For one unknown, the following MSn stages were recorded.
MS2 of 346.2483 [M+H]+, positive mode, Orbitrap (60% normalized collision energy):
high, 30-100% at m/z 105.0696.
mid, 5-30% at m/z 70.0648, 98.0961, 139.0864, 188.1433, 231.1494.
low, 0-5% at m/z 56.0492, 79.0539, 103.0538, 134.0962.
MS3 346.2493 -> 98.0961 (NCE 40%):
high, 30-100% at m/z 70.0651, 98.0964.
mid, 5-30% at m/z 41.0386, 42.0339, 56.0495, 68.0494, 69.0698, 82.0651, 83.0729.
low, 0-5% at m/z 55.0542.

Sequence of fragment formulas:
C20H32N3O2+ -(C14H20N2O2)-> C6H12N+
{"formula": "C20H31N3O2", "smiles": "CC1(O)CCCN(C(=O)NC2CCN(CCc3ccccc3)CC2)C1"}
